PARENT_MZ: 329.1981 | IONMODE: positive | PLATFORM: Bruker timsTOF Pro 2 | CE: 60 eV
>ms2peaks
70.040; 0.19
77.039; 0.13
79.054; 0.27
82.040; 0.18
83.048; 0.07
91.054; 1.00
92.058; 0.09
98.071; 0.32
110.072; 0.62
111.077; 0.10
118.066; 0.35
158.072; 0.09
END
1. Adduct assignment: [M+H]+
2. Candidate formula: C18H24N4O2
3. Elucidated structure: CCn1cnnc1CNC(=O)C(OC1CCCC1)c1ccccc1
